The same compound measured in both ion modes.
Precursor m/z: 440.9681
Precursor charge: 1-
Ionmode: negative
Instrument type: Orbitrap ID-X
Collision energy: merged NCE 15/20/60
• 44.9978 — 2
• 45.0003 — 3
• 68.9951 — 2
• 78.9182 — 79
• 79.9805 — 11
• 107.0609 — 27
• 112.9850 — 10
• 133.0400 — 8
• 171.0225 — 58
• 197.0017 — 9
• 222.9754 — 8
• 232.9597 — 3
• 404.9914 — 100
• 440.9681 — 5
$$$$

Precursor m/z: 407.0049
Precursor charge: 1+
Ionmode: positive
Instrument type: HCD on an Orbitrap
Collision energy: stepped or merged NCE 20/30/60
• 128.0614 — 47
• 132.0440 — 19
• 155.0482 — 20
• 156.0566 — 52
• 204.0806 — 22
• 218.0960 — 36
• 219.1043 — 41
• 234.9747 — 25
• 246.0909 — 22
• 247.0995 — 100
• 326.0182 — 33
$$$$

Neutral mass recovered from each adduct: 405.9987 from 440.9681 as [M+Cl]-, 405.9976 from 407.0049 as [M+H]+.
Provide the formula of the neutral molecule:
C17H15BrN2O3S
Fragment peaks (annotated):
from the [M+H]+ precursor, 326.0182 C17H13BrNO+; 247.0995 C17H13NO+; 219.1043 C16H13N+; 218.0960 C16H12N+; 128.0614 C10H8+
Propose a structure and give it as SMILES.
NS(=O)(=O)c1cccc(NC(=O)C2C3Cc4c(Br)cccc4C32)c1
